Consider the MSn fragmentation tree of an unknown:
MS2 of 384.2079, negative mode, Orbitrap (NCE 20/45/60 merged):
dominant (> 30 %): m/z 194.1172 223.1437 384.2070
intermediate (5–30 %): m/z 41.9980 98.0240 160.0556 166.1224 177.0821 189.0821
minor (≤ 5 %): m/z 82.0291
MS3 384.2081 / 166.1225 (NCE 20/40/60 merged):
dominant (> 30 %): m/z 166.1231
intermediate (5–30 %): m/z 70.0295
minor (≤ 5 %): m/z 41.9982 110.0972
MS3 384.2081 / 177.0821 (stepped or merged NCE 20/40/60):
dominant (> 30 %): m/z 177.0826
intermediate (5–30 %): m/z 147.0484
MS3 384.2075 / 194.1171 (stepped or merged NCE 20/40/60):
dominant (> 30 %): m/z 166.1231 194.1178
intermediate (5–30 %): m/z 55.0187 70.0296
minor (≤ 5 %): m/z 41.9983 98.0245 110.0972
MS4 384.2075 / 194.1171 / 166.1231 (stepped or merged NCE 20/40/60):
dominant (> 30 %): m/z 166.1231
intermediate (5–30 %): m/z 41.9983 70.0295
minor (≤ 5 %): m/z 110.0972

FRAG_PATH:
C22H27FN3O2-, minus C12H11FN2O gives C10H16NO-
C22H27FN3O2-, minus C12H17NO2 gives C10H10FN2-
C22H27FN3O2-, minus C11H11FN2 gives C11H16NO2-, minus CO gives C10H16NO-
Q: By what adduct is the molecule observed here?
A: [M-H]-
Q: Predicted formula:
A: C22H28FN3O2
Q: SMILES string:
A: O=C(NC1CCCCCC1)C1CC(=O)N(CCc2c[nH]c3ccc(F)cc23)C1
